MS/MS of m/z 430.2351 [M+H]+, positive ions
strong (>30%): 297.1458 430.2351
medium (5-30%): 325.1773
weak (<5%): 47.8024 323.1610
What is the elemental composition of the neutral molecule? C24H27N7O
Structure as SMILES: c1(N2CCN(Cc3ccccc3)CC2)nc(Nc2ccc(OC)cc2)c2cnn(C)c2n1
MS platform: Orbitrap ID-X
Collision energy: NCE 20
